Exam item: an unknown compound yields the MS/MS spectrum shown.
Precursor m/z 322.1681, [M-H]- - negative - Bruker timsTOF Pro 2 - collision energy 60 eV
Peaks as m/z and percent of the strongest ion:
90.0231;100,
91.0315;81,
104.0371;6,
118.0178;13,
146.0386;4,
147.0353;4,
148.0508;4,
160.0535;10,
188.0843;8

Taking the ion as [M-H]-, the neutral mass is 322.1681 + 1.0073 = 323.1754 Da.
22 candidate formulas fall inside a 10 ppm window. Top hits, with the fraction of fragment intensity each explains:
C15H22FN5O2 -1.2 ppm, 96%
C18H21N5O +2.4 ppm, 94%
C16H26N3O2P -2.7 ppm, 96%
Candidate C18H21N5O preferred (+2.4 ppm, RDBE 11); candidates such as C15H22FN5O2 achieve the same coverage only with more heteroatom kinds.
Identify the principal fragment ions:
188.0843 C10H10N3O-, loss of C8H10N2
160.0535 C8H6N3O-, loss of C10H14N2
104.0371 C6H4N2-, loss of C12H16N3O
91.0315 C5H3N2-, loss of C13H17N3O
90.0231 C5H2N2-, loss of C13H18N3O
Proposed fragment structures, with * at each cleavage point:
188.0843 *CC(*)CN(C)C(=O)c1cc(C#N)c[nH]1
160.0535 *CN(C)C(=O)c1cc(C#N)c[nH]1
91.0315 *c1cc(C#N)c[nH]1
90.0231 *c1cc(C#N)c[nH]1
Taken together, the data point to CN(CC1CCN(C)C1c1cccnc1)C(=O)c1cc(C#N)c[nH]1 (C18H21N5O).
